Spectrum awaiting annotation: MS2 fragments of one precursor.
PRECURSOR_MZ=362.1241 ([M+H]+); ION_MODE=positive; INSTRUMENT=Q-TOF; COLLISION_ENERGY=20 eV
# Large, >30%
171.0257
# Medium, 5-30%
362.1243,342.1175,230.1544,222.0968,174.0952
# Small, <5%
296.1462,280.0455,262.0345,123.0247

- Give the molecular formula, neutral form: C16H21F2NO4S
- Suggested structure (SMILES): CCC1(CC)CN(C(=O)c2ccccc2OC(F)F)CCS1(=O)=O
